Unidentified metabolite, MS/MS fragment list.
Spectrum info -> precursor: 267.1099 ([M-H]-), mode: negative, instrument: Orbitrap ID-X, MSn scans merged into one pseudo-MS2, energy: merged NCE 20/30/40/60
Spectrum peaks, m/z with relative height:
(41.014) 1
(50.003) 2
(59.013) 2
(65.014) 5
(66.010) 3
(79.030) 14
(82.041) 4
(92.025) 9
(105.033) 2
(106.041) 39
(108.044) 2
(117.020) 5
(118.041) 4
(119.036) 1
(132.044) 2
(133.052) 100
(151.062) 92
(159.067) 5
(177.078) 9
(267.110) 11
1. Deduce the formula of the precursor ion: C11H15N4O4-
2. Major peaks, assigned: 177.078 C8H9N4O-, 159.067 C8H7N4-, 151.062 C6H7N4O-, 133.052 C6H5N4-, 106.041 C5H4N3-, 92.025 C4H2N3-, 79.030 C4H3N2-, 65.014 C3HN2-
3. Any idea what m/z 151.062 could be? C6H7N4O-
4. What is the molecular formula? C11H16N4O4
5. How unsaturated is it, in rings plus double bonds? 6
6. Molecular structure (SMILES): OCC1OC(n2cnc3c2NC=NCC3O)CC1O
7. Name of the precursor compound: pentostatin
8. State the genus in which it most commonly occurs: Streptomyces
